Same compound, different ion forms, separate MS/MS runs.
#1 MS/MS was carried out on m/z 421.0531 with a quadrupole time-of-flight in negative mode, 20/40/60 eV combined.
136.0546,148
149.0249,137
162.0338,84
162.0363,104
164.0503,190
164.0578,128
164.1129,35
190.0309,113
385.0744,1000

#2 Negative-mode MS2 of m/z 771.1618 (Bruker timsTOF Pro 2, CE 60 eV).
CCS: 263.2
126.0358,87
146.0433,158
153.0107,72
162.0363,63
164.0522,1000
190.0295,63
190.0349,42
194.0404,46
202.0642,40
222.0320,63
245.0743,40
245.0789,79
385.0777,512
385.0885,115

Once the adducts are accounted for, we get 386.0837 from 421.0531 as [M+Cl]-, 386.0845 from 771.1618 as [2M-H]-.
{"formula": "C20H16ClFN2O3", "fragments": "from the [M+Cl]- precursor, 385.0744 C20H15ClFN2O3-; 190.0309 C10H5FNO2-; 162.0363 C9H5FNO-", "smiles": "C(C)(NC(=O)C1CC(=O)Nc2cc(F)ccc21)c1cc2cc(Cl)ccc2o1"}
